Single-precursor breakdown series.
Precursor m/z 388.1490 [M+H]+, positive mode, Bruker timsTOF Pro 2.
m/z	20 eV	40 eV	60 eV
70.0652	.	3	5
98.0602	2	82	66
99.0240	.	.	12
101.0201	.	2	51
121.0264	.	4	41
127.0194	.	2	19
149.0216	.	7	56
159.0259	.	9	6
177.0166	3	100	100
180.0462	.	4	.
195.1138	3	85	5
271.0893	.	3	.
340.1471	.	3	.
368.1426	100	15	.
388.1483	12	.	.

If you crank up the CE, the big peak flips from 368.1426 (C17H20F2N3O4+) to 177.0166 (C7H4F3O2+).
{"formula": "C17H20F3N3O4", "smiles": "Cc1cc(C(=O)N2CCN(C(=O)C(=O)N3CCCC3)CC2)c(C(F)(F)F)o1"}
